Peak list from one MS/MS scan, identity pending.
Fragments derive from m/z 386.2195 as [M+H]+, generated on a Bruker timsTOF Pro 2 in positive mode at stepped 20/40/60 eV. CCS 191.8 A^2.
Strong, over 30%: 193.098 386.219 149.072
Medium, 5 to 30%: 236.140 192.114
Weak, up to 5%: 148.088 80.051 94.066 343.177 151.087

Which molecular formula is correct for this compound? C20H27N5O3. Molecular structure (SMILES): COc1ccc(N2CCN(C(=O)c3nn(C)c4c3CC(C)OC4C)CC2)nc1.
